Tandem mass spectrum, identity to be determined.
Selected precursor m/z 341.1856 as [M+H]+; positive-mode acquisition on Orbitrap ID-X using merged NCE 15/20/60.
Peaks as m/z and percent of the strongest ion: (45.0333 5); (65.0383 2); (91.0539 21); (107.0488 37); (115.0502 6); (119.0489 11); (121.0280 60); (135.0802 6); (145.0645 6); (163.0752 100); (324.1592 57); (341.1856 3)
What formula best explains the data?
C20H24N2O3
Molecular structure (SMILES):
CCCOc1ccccc1C(=O)N(CCC(N)=O)Cc1ccccc1
